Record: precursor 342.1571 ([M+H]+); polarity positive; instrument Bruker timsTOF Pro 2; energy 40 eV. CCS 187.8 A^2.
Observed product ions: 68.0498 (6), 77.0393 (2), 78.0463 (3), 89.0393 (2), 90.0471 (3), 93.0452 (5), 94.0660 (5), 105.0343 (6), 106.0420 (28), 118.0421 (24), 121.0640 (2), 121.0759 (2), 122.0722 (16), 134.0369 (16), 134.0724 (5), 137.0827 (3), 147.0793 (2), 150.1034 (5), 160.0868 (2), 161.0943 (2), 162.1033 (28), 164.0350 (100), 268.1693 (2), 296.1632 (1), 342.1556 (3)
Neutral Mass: 341.1488
Precursor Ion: C17H20N5O3+
Fragments: 164.0350 C8H6NO3+; 162.1033 C9H12N3+; 122.0722 C6H8N3+; 105.0343 C7H5O+; 93.0452 C5H5N2+
Diagnostic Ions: 105.0343 = benzoyl
Formula: C17H19N5O3
Rdbe: 11
Groups: amide; nitro; benzene ring
Smiles: C1CC1c1nnc(CNC(=O)c2ccc([N+](=O)[O-])cc2C)n1C1CC1
Name: N-[(4,5-dicyclopropyl-4H-1,2,4-triazol-3-yl)methyl]-2-methyl-4-nitrobenzamide
